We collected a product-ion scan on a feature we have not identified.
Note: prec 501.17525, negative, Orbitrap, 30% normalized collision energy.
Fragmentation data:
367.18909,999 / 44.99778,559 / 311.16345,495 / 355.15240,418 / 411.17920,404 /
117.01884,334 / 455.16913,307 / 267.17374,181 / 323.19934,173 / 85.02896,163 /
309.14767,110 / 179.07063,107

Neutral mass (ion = [M+HCOO]-): 501.17525 - 44.9982 = 456.1770 Da.
Filtering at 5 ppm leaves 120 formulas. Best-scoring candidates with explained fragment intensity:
C26H29FO4S 0.0 ppm, 100%
C18H25FN6O7 +0.4 ppm, 100%
C24H31F3OS2 +0.4 ppm, 100%
C19H29N4O7P -0.7 ppm, 100%
C25H28O8 -3.0 ppm, 100%
Tie-break: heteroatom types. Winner C25H28O8 (-3.0 ppm, RDBE 12); runner-up C26H29FO4S needs more element kinds.
Assign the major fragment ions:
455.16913 C25H27O8-, loss of formic acid from the adduct (CH2O2)
411.17920 C24H27O6-, loss of C2H2O4
367.18909 C23H27O4-, loss of C3H2O6
355.15240 C21H23O5-, loss of C5H6O5
323.19934 C22H27O2-, loss of C4H2O8
311.16345 C20H23O3-, loss of C6H6O7
44.99778 CHO2-, loss of C25H28O8
Thus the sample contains Dehydroaustinol (C25H28O8), drawn as C=C1C2(C=CC(=O)OC2(C)C)CCC2(C)C13OC14C(=O)OC(C)(C(=C)C12C(=O)OC4C)C3O.
Into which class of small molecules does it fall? Furopyrans
